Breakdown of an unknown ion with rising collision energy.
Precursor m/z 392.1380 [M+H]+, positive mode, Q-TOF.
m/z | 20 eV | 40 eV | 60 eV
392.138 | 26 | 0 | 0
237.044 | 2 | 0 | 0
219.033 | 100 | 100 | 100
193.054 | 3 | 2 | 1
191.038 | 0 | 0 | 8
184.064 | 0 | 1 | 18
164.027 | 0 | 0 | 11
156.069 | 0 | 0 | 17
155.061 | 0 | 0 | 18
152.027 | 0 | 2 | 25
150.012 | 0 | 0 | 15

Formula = C19H22ClN3O4
Smiles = Cc1c(C(=O)N(CCC(=O)O)C2CCOCC2)cnn1-c1ccccc1Cl
